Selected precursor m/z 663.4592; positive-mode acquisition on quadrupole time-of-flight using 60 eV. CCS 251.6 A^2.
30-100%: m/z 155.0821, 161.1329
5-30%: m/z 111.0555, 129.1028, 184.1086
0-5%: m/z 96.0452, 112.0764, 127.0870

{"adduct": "[2M+H]+", "formula": "C19H29N3O2", "smiles": "Cc1c(C)c(C)c(CNC(=O)NC2CCC(=O)N(C)C2)c(C)c1C", "name": "3-(1-methyl-6-oxopiperidin-3-yl)-1-[(2,3,4,5,6-pentamethylphenyl)methyl]urea"}
